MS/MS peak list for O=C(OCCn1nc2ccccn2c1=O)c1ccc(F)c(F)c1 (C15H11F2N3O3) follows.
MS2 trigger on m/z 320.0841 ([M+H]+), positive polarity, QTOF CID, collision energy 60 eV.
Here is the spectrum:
78.0347 3, 93.0454 6, 113.0204 100 C6H3F2+, 131.0318 3 C6H5F2O+, 141.0153 40 C7H3F2O+, 141.0267 23
CCS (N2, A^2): 169.5
